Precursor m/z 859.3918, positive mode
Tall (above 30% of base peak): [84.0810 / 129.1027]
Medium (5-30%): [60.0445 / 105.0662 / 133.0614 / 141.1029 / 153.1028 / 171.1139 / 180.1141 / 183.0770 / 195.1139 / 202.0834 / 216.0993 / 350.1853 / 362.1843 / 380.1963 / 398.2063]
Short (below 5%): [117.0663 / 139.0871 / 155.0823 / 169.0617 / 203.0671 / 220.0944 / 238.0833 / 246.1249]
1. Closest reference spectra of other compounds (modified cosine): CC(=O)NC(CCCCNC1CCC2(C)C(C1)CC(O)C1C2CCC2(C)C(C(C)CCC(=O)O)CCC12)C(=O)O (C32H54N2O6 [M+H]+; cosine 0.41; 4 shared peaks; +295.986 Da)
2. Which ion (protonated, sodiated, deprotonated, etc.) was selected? [M+H]+
3. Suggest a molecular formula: C33H54N12O15
4. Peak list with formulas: 180.1141 C9H14N3O+, 171.1139 C8H15N2O2+, 133.0614 C4H9N2O3+, 129.1027 C6H13N2O+, 84.0810 C5H10N+
5. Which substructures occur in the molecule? carboxylic acid; amide; lactam; alcohol; primary amine
6. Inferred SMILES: CC(NC(=O)C1CCC(=O)N1)C(=O)NC(CCCCN)C(=O)NC(CO)C(=O)NC(CCC(N)=O)C(=O)NCC(=O)NCC(=O)NC(CO)C(=O)NC(CC(N)=O)C(=O)O
7. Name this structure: Nonathymulin
8. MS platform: Orbitrap ID-X
9. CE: NCE 45%
